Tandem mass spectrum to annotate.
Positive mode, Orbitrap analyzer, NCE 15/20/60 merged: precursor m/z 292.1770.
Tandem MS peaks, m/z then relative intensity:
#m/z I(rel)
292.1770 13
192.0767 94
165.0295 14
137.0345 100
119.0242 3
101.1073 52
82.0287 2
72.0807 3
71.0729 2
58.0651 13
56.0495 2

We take [M+H]+, so the intact neutral weighs 292.1770 - 1.0073 = 291.1697 Da.
Exam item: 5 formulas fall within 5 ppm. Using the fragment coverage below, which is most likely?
C14H21N5O2 +0.7 ppm, 95%
C11H22FN5O3 -3.2 ppm, 26%
C9H22ClN9 +3.6 ppm, 94%
C12H26N3O3P -5.0 ppm, 26%
m/z 82.0287: C4H4NO+ (C14H21N5O2); unassigned (C9H22ClN9).
The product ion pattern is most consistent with C14H21N5O2 (mass error +0.7 ppm, RDBE 7).
Here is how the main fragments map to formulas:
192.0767 C9H10N3O2+, loss of C5H12N2
119.0242 C6H3N2O+, loss of C8H19N3O
101.1073 C5H13N2+, loss of C9H9N3O2
72.0807 C4H10N+, loss of C10H12N4O2
58.0651 C3H8N+, loss of C11H14N4O2
The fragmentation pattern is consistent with CN(C)C(=O)c1cc(NC(=O)N2CC(N(C)C)C2)ccn1, formula C14H21N5O2.
